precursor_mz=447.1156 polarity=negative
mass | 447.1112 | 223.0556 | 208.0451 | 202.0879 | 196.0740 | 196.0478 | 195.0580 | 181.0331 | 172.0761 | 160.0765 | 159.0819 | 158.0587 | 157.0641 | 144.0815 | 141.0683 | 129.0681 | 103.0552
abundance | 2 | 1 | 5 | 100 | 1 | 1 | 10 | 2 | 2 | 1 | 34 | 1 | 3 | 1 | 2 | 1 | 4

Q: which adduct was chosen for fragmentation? [M-H]-. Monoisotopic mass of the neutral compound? 448.1224. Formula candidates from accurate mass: C22H25ClN2O4S (+1.2 ppm), C26H16F4N2O (+6.7 ppm), C15H19ClF2N8O4 (+9.6 ppm); 305 CHNOPSFCl formulas within 10 ppm. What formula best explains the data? C22H25ClN2O4S. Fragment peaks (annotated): 208.0451 C10H10NO2S-, 202.0879 C12H12NO2-, 195.0580 C11H12ClO-, 159.0819 C11H11O-, 103.0552 C8H7-. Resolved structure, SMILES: CNS(=O)(=O)c1cccc2c1CCN(C(=O)C1(c3ccccc3Cl)CCOCC1)C2. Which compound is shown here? 2-[4-(2-chlorophenyl)oxane-4-carbonyl]-N-methyl-1,2,3,4-tetrahydroisoquinoline-5-sulfonamide. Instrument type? Bruker timsTOF Pro 2. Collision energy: 40 eV. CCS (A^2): 203.4.
